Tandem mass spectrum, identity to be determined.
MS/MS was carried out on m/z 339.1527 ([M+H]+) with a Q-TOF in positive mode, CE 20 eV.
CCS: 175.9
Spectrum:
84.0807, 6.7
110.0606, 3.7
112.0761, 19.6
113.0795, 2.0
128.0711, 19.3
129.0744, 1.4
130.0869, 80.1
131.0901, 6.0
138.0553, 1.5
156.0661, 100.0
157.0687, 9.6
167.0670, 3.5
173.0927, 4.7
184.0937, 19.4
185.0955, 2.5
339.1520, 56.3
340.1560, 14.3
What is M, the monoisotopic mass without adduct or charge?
338.1442
Write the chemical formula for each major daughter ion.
184.0937 C10H12F2N+, 173.0927 C7H13N2O3+, 156.0661 C7H10NO3+, 130.0869 C6H12NO2+, 128.0711 C6H10NO2+, 112.0761 C6H10NO+, 110.0606 C6H8NO+, 84.0807 C5H10N+
Any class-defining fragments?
84.0807 = tetrahydropyridinium (piperidine type)
Proposed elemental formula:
C17H20F2N2O3
What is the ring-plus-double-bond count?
8
Key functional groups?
carboxylic acid, urea, benzene ring, piperidine, aryl fluoride
Give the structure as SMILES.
c1(F)cc(F)ccc1C1(CNC(=O)N2CCC(C(=O)O)CC2)CC1
